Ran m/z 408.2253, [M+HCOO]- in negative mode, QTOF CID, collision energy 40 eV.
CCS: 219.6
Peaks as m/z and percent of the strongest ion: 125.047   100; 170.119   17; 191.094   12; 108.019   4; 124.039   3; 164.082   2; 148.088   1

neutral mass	363.2270
precursor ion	C19H30N5O5-
fragments	191.094 C9H11N4O-; 170.119 C9H16NO2-; 125.047 C4H5N4O-
formula	C18H29N5O3
rdbe	7
groups	amide, aniline nitrogen, piperidine, imidazole
smiles	CCCC1CC(C(=O)N2CCC(n3cnc(C(N)=O)c3N)CC2)CCO1
